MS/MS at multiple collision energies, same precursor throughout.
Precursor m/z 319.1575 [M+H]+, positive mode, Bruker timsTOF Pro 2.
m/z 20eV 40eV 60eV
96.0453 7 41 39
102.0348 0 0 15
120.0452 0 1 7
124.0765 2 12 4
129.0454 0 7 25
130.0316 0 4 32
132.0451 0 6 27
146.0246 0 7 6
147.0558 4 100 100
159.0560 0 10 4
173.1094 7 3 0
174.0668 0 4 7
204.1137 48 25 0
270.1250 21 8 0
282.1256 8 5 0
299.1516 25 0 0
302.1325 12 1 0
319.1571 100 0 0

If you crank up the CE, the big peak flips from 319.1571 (C16H20FN4O2+) to 147.0558 (C8H7N2O+).
Question: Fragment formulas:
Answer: 302.1325 C16H17FN3O2+, 299.1516 C16H19N4O2+, 270.1250 C15H16N3O2+, 147.0558 C8H7N2O+, 129.0454 C5H6FN2O+, 102.0348 C4H5FNO+
Question: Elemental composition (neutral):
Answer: C16H19FN4O2
Question: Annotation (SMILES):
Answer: CCN(Cc1nc2ccccc2c(=O)[nH]1)C(=O)C1(F)CCNC1
Question: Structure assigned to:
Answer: N-ethyl-3-fluoro-N-[(4-oxo-3,4-dihydroquinazolin-2-yl)methyl]pyrrolidine-3-carboxamide
